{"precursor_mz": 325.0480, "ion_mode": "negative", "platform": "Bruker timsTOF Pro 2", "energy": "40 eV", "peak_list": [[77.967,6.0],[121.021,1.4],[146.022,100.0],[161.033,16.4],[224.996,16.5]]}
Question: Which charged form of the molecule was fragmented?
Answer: [M-H]-
Question: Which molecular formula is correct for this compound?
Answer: C11H13F3N2O4S
Question: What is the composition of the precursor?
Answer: C11H12F3N2O4S-
Question: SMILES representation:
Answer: CC(C)C(NS(=O)(=O)c1cccnc1C(F)(F)F)C(=O)O
